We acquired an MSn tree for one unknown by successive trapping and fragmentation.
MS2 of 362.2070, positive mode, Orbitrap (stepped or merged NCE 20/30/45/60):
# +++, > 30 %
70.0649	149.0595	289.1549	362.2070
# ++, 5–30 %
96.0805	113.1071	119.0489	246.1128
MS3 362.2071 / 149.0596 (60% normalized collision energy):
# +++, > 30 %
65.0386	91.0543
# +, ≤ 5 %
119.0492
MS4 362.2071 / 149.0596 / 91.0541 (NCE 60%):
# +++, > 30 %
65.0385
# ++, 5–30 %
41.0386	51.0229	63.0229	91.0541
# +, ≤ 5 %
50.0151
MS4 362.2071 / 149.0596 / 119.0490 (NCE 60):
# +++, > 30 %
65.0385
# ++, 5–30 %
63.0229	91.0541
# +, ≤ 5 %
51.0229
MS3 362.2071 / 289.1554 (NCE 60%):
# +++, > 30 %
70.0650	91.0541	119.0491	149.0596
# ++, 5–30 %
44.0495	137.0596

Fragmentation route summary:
C19H28N3O4+, minus C10H19N3O2 gives C9H9O2+, minus C2H2O2 gives C7H7+
C19H28N3O4+, minus C10H19N3O2 gives C9H9O2+, minus CH2O gives C8H7O+
C19H28N3O4+, minus C3H7NO gives C16H21N2O3+
ADDUCT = [M+H]+
FORMULA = C19H27N3O4
SMILES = CC(C(=O)NC1CCN(CC(=O)N(C)C)CC1)c1ccc2c(c1)OCO2
